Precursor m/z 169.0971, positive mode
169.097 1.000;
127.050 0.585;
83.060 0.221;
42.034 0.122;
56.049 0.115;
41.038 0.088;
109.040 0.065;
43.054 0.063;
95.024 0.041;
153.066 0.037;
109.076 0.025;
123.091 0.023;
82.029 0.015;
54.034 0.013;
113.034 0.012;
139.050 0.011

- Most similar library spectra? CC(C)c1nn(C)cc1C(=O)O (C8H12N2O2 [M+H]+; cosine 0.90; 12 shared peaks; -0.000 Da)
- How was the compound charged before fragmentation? [M+H]+
- Which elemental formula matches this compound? C8H12N2O2
- Suggested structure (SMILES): CC(C)c1cc(C(=O)O)n(C)n1
- Instrument: Orbitrap ID-X, MSn scans merged into one pseudo-MS2
- Collision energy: merged NCE 20/30/40/60
